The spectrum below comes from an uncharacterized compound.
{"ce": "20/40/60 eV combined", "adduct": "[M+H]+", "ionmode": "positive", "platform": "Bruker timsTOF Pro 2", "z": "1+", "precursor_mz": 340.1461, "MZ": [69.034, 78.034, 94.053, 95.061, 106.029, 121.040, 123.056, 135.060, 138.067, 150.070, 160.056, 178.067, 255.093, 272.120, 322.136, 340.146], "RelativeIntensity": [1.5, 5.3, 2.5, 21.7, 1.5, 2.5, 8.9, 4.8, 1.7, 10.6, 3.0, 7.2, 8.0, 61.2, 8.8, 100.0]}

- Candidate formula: C19H18FN3O2
- Putative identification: N-[4-(5-fluoro-1,2,3,4-tetrahydroisoquinoline-2-carbonyl)pyridin-2-yl]cyclopropanecarboxamide
- Give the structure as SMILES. N1(C(=O)c2ccnc(NC(=O)C3CC3)c2)CCc2c(F)cccc2C1
